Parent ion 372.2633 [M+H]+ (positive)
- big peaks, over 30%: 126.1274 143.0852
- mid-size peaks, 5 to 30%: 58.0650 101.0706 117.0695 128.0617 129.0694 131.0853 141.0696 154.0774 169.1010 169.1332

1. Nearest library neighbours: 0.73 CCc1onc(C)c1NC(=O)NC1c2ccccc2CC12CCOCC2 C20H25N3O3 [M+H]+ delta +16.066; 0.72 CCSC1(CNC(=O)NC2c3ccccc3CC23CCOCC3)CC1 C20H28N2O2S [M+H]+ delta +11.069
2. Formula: C22H33N3O2
3. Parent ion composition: C22H34N3O2+
4. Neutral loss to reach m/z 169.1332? C13H17NO
5. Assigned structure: CC(CN1CCCCC1)NC(=O)NC1c2ccccc2CC12CCOCC2
6. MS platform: Orbitrap ID-X
7. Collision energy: NCE 60%
